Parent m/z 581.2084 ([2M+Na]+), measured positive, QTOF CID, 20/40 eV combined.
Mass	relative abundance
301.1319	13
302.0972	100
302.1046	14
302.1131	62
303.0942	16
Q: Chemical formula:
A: C12H16F3NO3
